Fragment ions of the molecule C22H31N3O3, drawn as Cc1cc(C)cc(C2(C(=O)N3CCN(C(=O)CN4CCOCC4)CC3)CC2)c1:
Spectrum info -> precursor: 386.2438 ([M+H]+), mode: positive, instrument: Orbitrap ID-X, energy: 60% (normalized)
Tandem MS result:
100.075(100),145.101(13),70.065(9),56.049(7),72.080(4),105.070(4),130.077(3)
